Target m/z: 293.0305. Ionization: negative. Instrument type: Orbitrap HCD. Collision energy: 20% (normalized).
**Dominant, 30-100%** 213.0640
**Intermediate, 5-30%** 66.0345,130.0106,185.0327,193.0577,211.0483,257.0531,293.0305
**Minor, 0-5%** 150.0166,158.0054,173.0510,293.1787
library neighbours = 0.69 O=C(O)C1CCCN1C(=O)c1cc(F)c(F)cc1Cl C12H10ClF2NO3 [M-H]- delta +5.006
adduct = [M-H]-
neutral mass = 294.0383
candidate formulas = C15H7FN4S (+0.8 ppm), C9H7ClN8O2 (-0.9 ppm), C10H10F3N2O3P (-1.1 ppm), C11H10ClF3N2O2 (-1.7 ppm), C14H14O3S2 (-2.2 ppm); 28 CHNOPSFCl formulas within 5 ppm
formula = C11H10ClF3N2O2
neutral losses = ClH (hydrogen chloride) to 257.0531
smiles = O=C(O)C1CCCN1c1ncc(C(F)(F)F)cc1Cl
